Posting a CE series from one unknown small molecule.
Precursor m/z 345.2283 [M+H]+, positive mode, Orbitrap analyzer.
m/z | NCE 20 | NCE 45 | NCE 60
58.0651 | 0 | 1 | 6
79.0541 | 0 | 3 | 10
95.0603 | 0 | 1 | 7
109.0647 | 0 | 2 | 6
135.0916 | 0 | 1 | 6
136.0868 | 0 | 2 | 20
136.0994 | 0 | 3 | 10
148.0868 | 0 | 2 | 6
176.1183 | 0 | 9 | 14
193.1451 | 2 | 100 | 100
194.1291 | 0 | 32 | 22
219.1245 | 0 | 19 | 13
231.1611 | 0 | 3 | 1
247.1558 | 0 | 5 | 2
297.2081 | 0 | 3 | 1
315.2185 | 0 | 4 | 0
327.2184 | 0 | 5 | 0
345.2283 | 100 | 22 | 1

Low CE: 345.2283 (C19H29N4O2+) most intense. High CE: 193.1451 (C10H17N4+) most intense.
1. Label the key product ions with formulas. 219.1245 C11H15N4O+, 193.1451 C10H17N4+, 176.1183 C10H14N3+, 136.0868 C7H10N3+
2. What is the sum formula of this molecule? C19H28N4O2
3. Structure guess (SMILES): CN1CCN(c2ccnc(NC(=O)C3CC3C3CCOCC3)c2)CC1
